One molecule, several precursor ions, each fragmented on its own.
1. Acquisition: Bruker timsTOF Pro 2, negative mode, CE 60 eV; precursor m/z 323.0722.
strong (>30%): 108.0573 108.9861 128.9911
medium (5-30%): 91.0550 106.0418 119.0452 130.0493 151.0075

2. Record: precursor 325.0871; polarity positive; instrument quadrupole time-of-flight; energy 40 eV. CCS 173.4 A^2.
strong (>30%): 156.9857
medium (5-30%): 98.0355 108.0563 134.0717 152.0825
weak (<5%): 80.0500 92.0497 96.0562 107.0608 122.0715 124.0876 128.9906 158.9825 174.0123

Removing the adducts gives 324.0795 from 323.0722 as [M-H]-; 324.0798 from 325.0871 as [M+H]+.
Formula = C14H14ClFN4O2
Fragments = from the [M-H]- precursor, 128.9911 C6H3ClF-
Name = 4-chloro-2-fluoro-N-{[(2R,5S)-5-(1H-1,2,4-triazol-5-yl)oxolan-2-yl]methyl}benzamide
Smiles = O=C(NCC1CCC(c2ncn[nH]2)O1)c1ccc(Cl)cc1F
